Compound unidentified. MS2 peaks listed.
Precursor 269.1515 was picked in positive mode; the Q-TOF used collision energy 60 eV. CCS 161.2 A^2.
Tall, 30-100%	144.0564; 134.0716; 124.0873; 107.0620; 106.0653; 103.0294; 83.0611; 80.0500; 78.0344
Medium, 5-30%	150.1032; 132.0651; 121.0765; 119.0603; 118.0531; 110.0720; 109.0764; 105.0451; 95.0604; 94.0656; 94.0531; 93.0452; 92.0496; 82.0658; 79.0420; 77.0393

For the [M+H]+ case the neutral comes to 269.1515 - 1.0073 = 268.1442 Da.
Within 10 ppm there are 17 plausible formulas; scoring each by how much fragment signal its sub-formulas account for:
C11H17FN6O -2.1 ppm, 93%
C14H16N6 +2.2 ppm, 92%
C13H21ClN4 -4.7 ppm, 87%
Rather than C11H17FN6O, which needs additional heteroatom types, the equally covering C14H16N6 is selected (+2.2 ppm, RDBE 10).
Sub-formulas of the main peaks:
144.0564 C8H6N3+, loss of C6H11N3
134.0716 C7H8N3+, loss of C7H9N3
124.0873 C6H10N3+, loss of C8H7N3
109.0764 C6H9N2+, loss of C8H8N4
107.0620 C6H7N2+, loss of C8H10N4
106.0653 C7H8N+, loss of C7H9N5
103.0294 C6H3N2+, loss of C8H14N4
80.0500 C5H6N+, loss of C9H11N5
78.0344 C5H4N+, loss of C9H13N5
Identified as 2-({1,3-dimethyl-1H,4H,5H,6H,7H-pyrazolo[3,4-b]pyridin-5-yl}amino)pyridine-3-carbonitrile (C14H16N6); SMILES: Cc1nn(C)c2c1CC(Nc1ncccc1C#N)CN2
